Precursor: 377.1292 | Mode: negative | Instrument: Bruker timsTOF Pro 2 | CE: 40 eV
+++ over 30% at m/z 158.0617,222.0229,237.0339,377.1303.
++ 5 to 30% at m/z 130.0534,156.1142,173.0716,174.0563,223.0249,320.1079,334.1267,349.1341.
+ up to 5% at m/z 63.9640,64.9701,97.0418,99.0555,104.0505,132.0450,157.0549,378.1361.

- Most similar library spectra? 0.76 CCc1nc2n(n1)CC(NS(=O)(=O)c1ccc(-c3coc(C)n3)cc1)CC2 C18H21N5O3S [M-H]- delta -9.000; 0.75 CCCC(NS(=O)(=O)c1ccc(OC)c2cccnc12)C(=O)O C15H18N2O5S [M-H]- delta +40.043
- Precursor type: [M-H]-
- Monoisotopic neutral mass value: 378.1362
- Candidate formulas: C17H22N4O4S (+0.8 ppm), C18H18N8S (-2.7 ppm), C11H22ClF3N6O3 (-7.7 ppm); 121 CHNOPSFCl formulas within 10 ppm
- Empirical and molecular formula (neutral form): C17H22N4O4S
- Elucidated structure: O=S(=O)(NCCCN1CCNC(=O)C1)c1ccc(-c2coc(C)n2)cc1
- Compound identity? 4-(2-methyl-1,3-oxazol-4-yl)-N-[3-(3-oxopiperazin-1-yl)propyl]benzene-1-sulfonamide
